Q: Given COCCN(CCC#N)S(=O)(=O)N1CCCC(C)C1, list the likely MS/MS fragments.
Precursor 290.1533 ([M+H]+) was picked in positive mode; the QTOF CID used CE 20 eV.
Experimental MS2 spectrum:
162.059 999
258.128 774
290.155 520
97.077 503
98.097 358
88.076 345
249.128 149
127.087 51
191.050 32
Collision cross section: 157.5
